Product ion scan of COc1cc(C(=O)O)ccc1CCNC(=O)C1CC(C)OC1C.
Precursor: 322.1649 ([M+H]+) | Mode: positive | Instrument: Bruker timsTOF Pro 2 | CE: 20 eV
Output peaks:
322.166:1000;304.155:789;222.077:311;204.066:27;196.098:903;179.071:924;178.087:131;161.061:179;
149.060:148;127.076:90;83.087:82;83.050:247
Collision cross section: 177.1
